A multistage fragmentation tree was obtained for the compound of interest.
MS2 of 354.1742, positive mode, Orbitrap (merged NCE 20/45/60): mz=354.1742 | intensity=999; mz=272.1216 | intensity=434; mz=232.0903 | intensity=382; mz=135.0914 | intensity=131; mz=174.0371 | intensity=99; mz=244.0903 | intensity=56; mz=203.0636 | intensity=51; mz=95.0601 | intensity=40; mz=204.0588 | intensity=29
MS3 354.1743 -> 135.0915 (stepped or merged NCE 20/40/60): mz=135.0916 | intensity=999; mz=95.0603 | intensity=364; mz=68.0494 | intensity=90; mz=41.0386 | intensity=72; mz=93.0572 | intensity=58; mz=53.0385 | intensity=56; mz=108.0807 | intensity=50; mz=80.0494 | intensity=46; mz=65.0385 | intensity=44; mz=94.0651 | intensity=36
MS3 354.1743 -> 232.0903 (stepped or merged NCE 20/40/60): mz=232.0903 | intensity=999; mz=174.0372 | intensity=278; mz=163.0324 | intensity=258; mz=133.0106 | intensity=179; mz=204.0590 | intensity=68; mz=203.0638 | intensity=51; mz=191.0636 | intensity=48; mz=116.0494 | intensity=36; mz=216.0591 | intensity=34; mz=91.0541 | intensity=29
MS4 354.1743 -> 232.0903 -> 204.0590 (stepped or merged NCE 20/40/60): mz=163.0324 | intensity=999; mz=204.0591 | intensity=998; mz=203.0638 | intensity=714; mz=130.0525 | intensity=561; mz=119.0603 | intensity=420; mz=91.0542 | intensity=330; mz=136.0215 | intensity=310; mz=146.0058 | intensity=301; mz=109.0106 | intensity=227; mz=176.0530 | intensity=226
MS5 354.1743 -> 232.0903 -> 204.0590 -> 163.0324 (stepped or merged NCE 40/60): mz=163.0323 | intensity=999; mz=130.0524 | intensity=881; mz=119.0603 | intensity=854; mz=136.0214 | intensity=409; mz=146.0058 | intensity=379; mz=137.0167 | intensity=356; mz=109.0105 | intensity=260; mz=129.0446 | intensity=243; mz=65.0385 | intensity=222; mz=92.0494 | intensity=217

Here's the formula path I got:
C19H24N5S+ -(C11H13N3S)-> C8H11N2+
C19H24N5S+ -(C7H10N2)-> C12H14N3S+ -(C2H4)-> C10H10N3S+ -(C2H3N)-> C8H7N2S+
ADDUCT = [M+H]+
FORMULA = C19H23N5S
SMILES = Cc1cnn(CC2CN(c3nc(C)nc4sc5c(c34)CCCC5)C2)c1
